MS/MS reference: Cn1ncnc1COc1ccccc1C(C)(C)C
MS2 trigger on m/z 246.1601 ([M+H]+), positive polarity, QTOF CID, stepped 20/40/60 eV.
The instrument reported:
big peaks (over 30%) | 190.0981 [C10H12N3O+], 96.0565 [C4H6N3+], 246.1607 [C14H20N3O+], 97.0643
small peaks (up to 5%) | 107.0499 [C7H7O+]
CCS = 160.6
